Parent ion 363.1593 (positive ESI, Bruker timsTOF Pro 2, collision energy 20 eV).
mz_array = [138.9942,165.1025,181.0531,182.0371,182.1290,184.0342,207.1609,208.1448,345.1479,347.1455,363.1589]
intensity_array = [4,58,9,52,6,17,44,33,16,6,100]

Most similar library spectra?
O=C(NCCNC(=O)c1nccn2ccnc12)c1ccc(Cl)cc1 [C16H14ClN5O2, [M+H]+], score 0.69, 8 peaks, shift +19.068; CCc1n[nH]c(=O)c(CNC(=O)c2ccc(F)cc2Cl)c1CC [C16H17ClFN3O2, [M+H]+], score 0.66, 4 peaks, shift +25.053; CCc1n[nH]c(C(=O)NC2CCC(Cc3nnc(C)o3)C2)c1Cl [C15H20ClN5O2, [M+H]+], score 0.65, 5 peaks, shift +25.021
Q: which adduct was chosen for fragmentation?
[M+H]+
Top-ranked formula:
C18H23ClN4O2
Identify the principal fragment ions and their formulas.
207.1609 C11H19N4+; 182.0371 C9H9ClNO+; 165.1025 C9H13N2O+
Please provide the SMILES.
CCn1nc(C(C)C)cc1C(=O)NCCNC(=O)c1ccccc1Cl
